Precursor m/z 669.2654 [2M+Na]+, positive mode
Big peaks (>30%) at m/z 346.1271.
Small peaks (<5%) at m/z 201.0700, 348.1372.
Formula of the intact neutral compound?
C16H21NO6
Connectivity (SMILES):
CNC(=O)COc1ccc(C(=O)OCC2(C)COC2)cc1OC
MS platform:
Bruker timsTOF Pro 2
Energy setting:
20/40/60 eV combined
CCS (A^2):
252.1
